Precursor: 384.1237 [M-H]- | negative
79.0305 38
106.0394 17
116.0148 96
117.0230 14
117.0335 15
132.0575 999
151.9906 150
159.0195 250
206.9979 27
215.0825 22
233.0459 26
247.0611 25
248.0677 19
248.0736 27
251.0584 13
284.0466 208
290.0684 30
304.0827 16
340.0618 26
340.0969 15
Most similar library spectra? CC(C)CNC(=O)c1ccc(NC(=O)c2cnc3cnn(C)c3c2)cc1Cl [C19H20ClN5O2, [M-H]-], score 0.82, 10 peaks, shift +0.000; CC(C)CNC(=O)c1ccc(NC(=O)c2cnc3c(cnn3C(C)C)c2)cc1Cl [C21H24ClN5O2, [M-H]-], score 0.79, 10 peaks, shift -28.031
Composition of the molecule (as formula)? C19H20ClN5O2
Top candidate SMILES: CC(C)CNC(=O)c1ccc(NC(=O)c2cnc3c(cnn3C)c2)cc1Cl
Which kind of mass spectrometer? Bruker timsTOF Pro 2
CE: 60 eV
CCS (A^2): 202.6
